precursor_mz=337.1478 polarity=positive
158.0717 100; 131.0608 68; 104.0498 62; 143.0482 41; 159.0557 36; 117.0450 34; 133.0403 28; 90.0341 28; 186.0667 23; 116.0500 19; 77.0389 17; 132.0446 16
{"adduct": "[M+H]+", "formula": "C16H18F2N4O2", "smiles": "Cn1cc(-c2ncccc2C(=O)N2CCC(COC(F)F)C2)cn1", "instrument": "Bruker timsTOF Pro 2", "collision_energy": "60 eV", "ccs": "173.7"}
